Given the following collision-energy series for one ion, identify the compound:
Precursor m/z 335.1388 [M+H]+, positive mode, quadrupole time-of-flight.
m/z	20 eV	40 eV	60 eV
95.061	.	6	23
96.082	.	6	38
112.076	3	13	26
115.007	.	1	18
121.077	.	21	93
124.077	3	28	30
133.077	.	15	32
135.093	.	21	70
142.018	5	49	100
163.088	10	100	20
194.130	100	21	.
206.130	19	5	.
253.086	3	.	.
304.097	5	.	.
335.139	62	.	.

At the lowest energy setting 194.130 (C10H16N3O+) is the base peak; at the highest, 142.018 (C5H5ClN3+) is.
1. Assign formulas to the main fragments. 206.130 C11H16N3O+, 194.130 C10H16N3O+, 142.018 C5H5ClN3+, 124.077 C7H10NO+, 115.007 C4H4ClN2+, 112.076 C6H10NO+, 96.082 C6H10N+, 95.061 C5H7N2+
2. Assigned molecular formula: C15H19ClN6O
3. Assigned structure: CN1C(=O)CCC(CNc2ncc(Cl)cn2)C1c1nccn1C
4. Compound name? (5R,6S)-5-{[(5-chloropyrimidin-2-yl)amino]methyl}-1-methyl-6-(1-methyl-1H-imidazol-2-yl)piperidin-2-one
